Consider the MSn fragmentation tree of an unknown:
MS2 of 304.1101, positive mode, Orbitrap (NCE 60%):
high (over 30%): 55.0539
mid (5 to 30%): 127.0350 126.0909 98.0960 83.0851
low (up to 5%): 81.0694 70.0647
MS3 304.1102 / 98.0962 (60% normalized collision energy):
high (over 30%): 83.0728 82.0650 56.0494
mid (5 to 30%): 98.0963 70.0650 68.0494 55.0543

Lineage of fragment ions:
C17H19ClNO2+, minus C11H7ClO2 gives C6H12N+
- By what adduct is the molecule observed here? [M+H]+
- What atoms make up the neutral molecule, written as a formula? C17H18ClNO2
- Proposed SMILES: O=C(Oc1ccc2ccccc2c1Cl)N1CCCCCC1
